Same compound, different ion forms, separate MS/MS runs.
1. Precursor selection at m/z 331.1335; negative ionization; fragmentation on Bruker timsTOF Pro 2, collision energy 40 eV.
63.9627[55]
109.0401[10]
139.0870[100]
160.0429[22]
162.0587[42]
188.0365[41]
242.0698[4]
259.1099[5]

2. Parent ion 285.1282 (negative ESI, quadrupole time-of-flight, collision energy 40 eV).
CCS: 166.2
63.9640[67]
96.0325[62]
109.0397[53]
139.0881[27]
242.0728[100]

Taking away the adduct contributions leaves 286.1353 from 331.1335 as [M+HCOO]-, 286.1355 from 285.1282 as [M-H]-.
Formula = C13H22N2O3S
Fragments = from the [M-H]- precursor, 242.0728 C10H14N2O3S-, 139.0881 C7H11N2O-, 109.0397 C5H5N2O-, 96.0325 C4H4N2O-, 63.9640 O2S-
Smiles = C#CC(NC(=O)NCC1CCS(=O)(=O)CC1)C(C)C
